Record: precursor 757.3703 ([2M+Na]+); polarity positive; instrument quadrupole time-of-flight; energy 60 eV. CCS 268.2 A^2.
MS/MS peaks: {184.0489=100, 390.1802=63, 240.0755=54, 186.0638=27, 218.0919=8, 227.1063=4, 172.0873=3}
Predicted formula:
C21H25N3O3
Main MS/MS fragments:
240.0755 C11H11N3NaO2+; 218.0919 C11H12N3O2+; 186.0638 C8H9N3NaO+; 184.0489 C8H7N3NaO+; 172.0873 C10H10N3+
Annotated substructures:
amide, lactam, benzene ring, pyridine
Structure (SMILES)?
Cc1ccc(C(C)C)c(OC(C)C(=O)N2CC(=O)Nc3c(C)ccnc32)c1
